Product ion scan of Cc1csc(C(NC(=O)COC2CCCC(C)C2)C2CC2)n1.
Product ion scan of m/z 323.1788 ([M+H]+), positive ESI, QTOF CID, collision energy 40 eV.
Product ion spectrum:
ions <- data.frame(mz = c(97.101, 112.022, 119.074, 137.030, 150.038, 152.054, 154.050),
  abundance = c(2.2, 4.2, 3.1, 27.4, 38.3, 100.0, 4.8),
  ion = c("C7H13+", "C5H6NS+", "C8H9N+", "C7H7NS+", "C8H8NS+", "C8H10NS+", NA))
CCS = 183.3
